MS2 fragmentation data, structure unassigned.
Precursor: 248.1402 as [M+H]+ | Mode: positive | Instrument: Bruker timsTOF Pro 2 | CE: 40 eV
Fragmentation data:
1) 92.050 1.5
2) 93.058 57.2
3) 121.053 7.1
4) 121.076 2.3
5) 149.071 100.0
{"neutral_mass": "247.1321", "fragments": "149.071 C8H9N2O+; 121.053 C7H7NO+; 93.058 C6H7N+", "formula": "C13H17N3O2", "rdbe": "7", "groups": "amide; pyridine; pyrrolidine", "smiles": "Cc1cc(C(=O)NCC(=O)N2CCCC2)ccn1"}
